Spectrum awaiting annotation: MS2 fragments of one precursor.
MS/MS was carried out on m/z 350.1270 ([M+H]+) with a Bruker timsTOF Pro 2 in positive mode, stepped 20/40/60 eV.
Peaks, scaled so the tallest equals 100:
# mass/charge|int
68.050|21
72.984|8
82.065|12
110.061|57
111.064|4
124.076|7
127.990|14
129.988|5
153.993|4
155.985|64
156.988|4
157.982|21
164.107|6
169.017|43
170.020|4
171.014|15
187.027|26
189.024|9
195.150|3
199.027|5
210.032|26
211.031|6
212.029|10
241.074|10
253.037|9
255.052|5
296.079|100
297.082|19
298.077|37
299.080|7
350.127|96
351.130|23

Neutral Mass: 349.1193
Fragments: 296.079 C13H15ClN3O3+, 155.985 C6H3ClNO2+, 110.061 C6H8NO+
Formula: C17H20ClN3O3
Groups: amide, pyridine, aryl chloride
Smiles: Cc1noc(C)c1CN(C)C(=O)c1cnc(OCC2CC2)c(Cl)c1
